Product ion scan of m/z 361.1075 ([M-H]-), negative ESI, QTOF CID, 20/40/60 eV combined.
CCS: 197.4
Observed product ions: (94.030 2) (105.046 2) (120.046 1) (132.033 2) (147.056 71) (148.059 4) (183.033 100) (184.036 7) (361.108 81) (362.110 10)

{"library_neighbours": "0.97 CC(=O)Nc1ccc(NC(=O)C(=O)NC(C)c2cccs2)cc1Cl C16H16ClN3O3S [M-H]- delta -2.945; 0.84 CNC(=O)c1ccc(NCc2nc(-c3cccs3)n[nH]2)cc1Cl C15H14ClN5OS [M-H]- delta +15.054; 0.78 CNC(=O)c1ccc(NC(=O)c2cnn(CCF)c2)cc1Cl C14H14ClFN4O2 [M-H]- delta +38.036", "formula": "C17H19ClN4O3", "fragments": "183.033 C8H8ClN2O-, 147.056 C8H7N2O-", "smiles": "CC(=O)Nc1ccc(NC(=O)CCCc2nc(C3CC3)no2)cc1Cl", "name": "N-(3-chloro-4-acetamidophenyl)-4-(3-cyclopropyl-1,2,4-oxadiazol-5-yl)butanamide"}
